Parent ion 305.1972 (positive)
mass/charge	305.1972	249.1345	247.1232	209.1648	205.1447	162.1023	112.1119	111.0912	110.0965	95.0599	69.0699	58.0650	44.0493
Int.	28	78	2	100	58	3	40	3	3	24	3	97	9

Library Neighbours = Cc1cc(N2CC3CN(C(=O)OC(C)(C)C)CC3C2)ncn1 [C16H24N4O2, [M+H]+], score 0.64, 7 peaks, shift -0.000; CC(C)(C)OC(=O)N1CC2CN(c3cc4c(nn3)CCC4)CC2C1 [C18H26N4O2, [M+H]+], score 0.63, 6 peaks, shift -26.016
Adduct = [M+H]+
Formula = C16H24N4O2
Fragments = 249.1345 C12H17N4O2+; 209.1648 C12H21N2O+; 205.1447 C11H17N4+; 112.1119 C7H14N+; 58.0650 C3H8N+
Groups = lactam; tertiary amine; piperidine; pyrimidine
Smiles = C1C(COc2ncccn2)CCCN1CC1CC(=O)N(C)C1
Instrument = Orbitrap ID-X
Collision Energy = stepped or merged NCE 20/30/60
